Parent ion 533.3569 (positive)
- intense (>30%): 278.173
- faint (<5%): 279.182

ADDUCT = [2M+Na]+
FORMULA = C14H25NO3
FRAGMENTS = 278.173 C14H25NNaO3+
INSTRUMENT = Bruker timsTOF Pro 2
COLLISION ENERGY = 60 eV
CCS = 235.7
